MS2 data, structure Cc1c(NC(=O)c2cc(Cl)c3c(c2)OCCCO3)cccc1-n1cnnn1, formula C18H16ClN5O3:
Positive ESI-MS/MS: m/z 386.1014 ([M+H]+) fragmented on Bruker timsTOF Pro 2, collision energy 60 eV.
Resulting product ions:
{Ion at 154.9899, int. 100; Ion at 98.9999, int. 94; Ion at 170.9844, int. 90; Ion at 182.9847, int. 74; Ion at 146.0716, int. 72; Ion at 91.0543, int. 48; Ion at 211.0152, int. 43; Ion at 142.9901, int. 41; Ion at 140.9739, int. 38; Ion at 107.0133, int. 29; Ion at 119.0610, int. 28; Ion at 127.0308, int. 25; Ion at 131.0611, int. 20; Ion at 118.0522, int. 20; Ion at 112.9802, int. 19; Ion at 77.0388, int. 15}
CCS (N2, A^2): 205.1
